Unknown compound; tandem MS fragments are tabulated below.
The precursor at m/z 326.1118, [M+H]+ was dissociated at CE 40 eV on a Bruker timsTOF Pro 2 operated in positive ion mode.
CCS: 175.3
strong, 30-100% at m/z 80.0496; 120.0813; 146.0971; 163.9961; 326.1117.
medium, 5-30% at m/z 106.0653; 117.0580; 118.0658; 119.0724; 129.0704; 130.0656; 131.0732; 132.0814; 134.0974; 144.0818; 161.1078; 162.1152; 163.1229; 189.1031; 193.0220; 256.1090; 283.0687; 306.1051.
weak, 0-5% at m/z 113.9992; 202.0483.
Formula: C15H14F3N3O2. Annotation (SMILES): O=C(c1ncoc1C(F)(F)F)N1CCC(c2ccncc2)CC1.
